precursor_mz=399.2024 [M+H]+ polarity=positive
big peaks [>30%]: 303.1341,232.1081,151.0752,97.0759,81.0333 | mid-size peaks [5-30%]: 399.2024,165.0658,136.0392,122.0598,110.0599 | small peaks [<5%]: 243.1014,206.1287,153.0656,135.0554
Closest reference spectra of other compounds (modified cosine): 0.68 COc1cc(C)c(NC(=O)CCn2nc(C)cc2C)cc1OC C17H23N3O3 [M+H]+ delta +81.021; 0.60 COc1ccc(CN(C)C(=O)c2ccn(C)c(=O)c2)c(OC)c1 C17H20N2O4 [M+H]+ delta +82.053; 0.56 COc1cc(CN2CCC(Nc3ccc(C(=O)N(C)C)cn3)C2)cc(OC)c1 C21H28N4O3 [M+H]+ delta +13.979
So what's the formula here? C21H26N4O4
State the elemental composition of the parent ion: C21H27N4O4+
Top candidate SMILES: COc1ccc(CNC(=O)NCC(c2ccco2)n2nc(C)cc2C)cc1OC
Instrument: Orbitrap ID-X
Which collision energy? 20% (normalized)
